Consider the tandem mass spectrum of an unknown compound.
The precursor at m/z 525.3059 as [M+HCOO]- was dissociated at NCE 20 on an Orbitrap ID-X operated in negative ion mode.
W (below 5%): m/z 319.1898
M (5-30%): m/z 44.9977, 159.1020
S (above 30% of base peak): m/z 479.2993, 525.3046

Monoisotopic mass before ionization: 480.3087. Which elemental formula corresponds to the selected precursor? C28H45O9-. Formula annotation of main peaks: 479.2993 C27H43O7-; 319.1898 C19H27O4-; 159.1020 C8H15O3-. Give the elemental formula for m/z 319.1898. C19H27O4-. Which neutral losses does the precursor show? CH2O2 (formic acid from the adduct) to 479.2993. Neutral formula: C27H44O7. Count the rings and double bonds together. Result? 6. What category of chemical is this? Steroids and steroid derivatives / Bile acids, alcohols and derivatives. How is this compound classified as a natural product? Terpenoids / Steroids / Ecdysteroids. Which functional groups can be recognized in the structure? ketone; alcohol; steroid-type tetracycle. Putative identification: 20-HYDROXYECDYSONE. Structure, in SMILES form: CC(C)(O)CCC(O)C(C)(O)C1CCC2(O)C3=CC(=O)C4CC(O)C(O)CC4(C)C3CCC12C. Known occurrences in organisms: Rhaponticum carthamoides, Ajuga reptans, Rhaponticum integrifolium and 96 more.
